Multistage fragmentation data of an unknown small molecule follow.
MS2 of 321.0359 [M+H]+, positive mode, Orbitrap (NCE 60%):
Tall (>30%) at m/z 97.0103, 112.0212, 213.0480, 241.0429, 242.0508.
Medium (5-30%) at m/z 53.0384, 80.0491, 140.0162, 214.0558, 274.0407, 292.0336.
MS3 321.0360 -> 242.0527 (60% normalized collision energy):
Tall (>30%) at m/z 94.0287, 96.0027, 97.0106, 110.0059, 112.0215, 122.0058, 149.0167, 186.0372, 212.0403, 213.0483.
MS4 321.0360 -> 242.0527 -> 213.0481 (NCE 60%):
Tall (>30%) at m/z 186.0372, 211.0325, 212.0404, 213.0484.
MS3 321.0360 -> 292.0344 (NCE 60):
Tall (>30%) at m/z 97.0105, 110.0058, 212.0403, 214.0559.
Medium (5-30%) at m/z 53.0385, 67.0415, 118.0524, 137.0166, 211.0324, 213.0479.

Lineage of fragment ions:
C14H13N2O3S2+ -(CH3O2S)-> C13H10N2OS+ -(CHO)-> C12H9N2S+
C14H13N2O3S2+ -(CHO)-> C13H12N2O2S2+
Question: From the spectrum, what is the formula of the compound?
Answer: C14H12N2O3S2
Question: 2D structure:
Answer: CS(=O)(=O)c1ccc(Nc2nc(-c3ccoc3)cs2)cc1
